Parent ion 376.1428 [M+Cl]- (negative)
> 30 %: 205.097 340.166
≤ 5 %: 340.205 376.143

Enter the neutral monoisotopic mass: 341.1739
Possible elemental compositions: C14H24ClN7O (+0.9 ppm), C19H23N3O3 (-1.6 ppm), C10H25FN7O3P (-1.9 ppm), C13H29Cl2N5O (-4.4 ppm); 21 CHNOPSFCl formulas within 5 ppm
Predicted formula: C19H23N3O3
Fragment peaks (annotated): 340.166 C19H22N3O3-, 205.097 C11H13N2O2-
Write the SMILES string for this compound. CC(=O)c1cccc(NC(=O)Cn2c(C)nc(C(C)(C)C)cc2=O)c1
Which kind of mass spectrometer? Orbitrap ID-X
Energy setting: NCE 20
